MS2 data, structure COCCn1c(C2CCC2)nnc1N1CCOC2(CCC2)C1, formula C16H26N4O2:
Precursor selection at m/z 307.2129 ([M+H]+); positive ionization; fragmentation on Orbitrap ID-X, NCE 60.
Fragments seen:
**>30%** 137.082 [C6H9N4+]	59.049 [C3H7O+]
**5-30%** 279.181 [C14H23N4O2+]	251.150 [C12H19N4O2+]	221.140 [C11H17N4O+]	195.123 [C9H15N4O+]	177.114 [C9H13N4+]
